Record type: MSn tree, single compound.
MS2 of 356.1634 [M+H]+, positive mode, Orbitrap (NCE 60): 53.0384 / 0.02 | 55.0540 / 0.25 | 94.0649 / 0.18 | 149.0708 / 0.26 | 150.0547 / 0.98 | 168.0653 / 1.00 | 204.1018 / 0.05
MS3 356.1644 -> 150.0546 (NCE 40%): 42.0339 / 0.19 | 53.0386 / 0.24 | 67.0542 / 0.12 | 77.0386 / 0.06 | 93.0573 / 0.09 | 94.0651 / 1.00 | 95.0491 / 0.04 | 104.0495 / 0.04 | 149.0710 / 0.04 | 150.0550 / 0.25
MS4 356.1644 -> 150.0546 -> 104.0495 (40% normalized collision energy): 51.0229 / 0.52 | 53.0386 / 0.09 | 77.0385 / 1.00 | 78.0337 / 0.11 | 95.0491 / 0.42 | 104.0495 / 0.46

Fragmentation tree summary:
C16H26N3O4S+ -(C8H18N2O2S)-> C8H8NO2+ -(CH2O2)-> C7H6N+
Formula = C16H25N3O4S
Smiles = Cc1cc(C)n(CC2CC2)c(=O)c1C(=O)NCCS(=O)(=O)N(C)C
